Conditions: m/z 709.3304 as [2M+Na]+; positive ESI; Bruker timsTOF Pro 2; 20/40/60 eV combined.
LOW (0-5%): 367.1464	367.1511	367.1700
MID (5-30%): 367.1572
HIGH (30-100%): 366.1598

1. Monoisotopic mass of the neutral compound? 343.1696
2. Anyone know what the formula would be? C19H22FN3O2
